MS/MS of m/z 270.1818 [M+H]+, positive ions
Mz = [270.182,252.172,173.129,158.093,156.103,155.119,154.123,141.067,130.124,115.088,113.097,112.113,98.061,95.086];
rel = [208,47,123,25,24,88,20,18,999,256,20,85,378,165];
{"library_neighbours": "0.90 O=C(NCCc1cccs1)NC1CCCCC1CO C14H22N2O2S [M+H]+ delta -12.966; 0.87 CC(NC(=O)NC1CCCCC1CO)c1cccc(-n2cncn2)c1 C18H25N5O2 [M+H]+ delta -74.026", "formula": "C13H23N3O3", "fragments": "173.129 C8H17N2O2+, 130.124 C7H16NO+, 115.088 C5H11N2O+, 98.061 C5H8NO+, 95.086 C7H11+", "name": "1-[(5,5-dimethyloxolan-2-yl)methyl]-3-[(3S)-1-methyl-5-oxopyrrolidin-3-yl]urea", "smiles": "C1CC(C)(C)OC1CNC(=O)NC1CC(=O)N(C)C1", "instrument": "Bruker timsTOF Pro 2", "collision_energy": "20 eV", "ccs": "167.2"}
